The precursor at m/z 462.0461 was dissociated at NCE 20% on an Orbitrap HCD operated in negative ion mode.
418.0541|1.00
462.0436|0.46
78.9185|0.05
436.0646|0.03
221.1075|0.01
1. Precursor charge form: [M-H]-
2. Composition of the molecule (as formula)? C23H18BrN3O3
3. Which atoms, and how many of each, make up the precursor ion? C23H17BrN3O3-
4. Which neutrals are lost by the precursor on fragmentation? CO2 (carbon dioxide) to 418.0541
5. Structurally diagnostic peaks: 78.9185 = bromide
6. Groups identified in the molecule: carboxylic acid, amide, nitrile, benzene ring, aryl bromide
7. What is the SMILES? OC(=O)c1ccc(-n2c(C)cc(C=C(C#N)C(=O)Nc3cccc(Br)c3)c2C)cc1
